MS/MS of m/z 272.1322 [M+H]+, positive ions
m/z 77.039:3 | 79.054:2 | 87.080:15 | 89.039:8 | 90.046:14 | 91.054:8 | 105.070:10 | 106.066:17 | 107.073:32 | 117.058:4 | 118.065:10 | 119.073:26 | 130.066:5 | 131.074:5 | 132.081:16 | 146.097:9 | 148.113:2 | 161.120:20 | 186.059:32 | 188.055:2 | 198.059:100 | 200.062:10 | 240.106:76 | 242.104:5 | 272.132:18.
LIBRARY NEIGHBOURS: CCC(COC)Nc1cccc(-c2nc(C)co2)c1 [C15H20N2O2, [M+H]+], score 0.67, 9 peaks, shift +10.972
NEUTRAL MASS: 271.1242
CANDIDATE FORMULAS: C10H22FNO4S (-1.6 ppm), C13H21NO3S (+2.6 ppm), C8H22ClN5OS (+5.8 ppm), C7H22N5O2PS (+6.4 ppm), C12H24Cl2FN (-7.6 ppm); 15 CHNOPSFCl formulas within 10 ppm
FORMULA: C13H21NO3S
PRECURSOR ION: C13H22NO3S+
FRAGMENTS: 240.106 C12H18NO2S+; 198.059 C9H12NO2S+; 186.059 C8H12NO2S+; 161.120 C11H15N+; 107.073 C7H9N+
NEUTRAL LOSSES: CH4O (methanol) to 240.106
SMILES: CCC(COC)Nc1ccc(C)c(S(C)(=O)=O)c1
INSTRUMENT: Bruker timsTOF Pro 2
COLLISION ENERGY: stepped 20/40/60 eV
CCS: 163.7
